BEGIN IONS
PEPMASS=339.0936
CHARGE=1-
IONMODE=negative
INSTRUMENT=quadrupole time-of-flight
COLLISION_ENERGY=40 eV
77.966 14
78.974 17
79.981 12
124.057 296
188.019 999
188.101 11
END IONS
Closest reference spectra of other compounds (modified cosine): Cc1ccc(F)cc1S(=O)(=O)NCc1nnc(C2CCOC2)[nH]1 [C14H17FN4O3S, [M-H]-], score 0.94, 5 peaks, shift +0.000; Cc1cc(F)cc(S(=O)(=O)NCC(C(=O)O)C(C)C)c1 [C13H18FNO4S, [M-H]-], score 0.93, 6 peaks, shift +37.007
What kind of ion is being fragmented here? [M-H]-
Computed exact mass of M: 340.1005
What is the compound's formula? C14H17FN4O3S
Note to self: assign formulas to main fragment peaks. 188.019 C7H7FNO2S-
Can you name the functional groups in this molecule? sulfonamide; benzene ring; aryl fluoride
Please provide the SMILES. Cc1c(F)cccc1S(=O)(=O)NCc1nnc(C2CCOC2)[nH]1
